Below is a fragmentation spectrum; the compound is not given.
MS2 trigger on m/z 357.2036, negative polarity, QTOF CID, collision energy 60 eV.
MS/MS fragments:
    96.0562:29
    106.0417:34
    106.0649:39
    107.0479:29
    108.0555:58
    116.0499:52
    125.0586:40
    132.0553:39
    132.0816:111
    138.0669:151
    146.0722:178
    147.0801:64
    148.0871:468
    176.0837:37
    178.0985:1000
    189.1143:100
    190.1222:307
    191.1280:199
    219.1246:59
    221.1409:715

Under [M-H]-, neutral M equals 357.2036 + 1.0073 = 358.2109 Da.
Accurate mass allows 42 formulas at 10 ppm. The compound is C18H26N6O2 (-2.4 ppm, 9 rings plus double bonds).
My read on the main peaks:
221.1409 C11H17N4O-, loss of C7H8N2O
189.1143 C10H13N4-, loss of C8H12N2O2
178.0985 C9H12N3O-, loss of C9H13N3O
148.0871 C8H10N3-, loss of C10H15N3O2
146.0722 C8H8N3-, loss of C10H17N3O2
138.0669 C6H8N3O-, loss of C12H17N3O
132.0816 C9H10N-, loss of C9H15N5O2
Substructure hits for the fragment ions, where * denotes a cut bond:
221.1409 *N1CC(c2nc(COC)n[nH]2)C(C2CC2)C1
189.1143 *Cc1n[nH]c(C2CN(*)CC2C2CC2)n1
138.0669 *CC(*)c1nc(COC)n[nH]1
In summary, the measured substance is CCn1cc(CC(=O)N2CC(c3nc(COC)n[nH]3)C(C3CC3)C2)cn1, of composition C18H26N6O2.
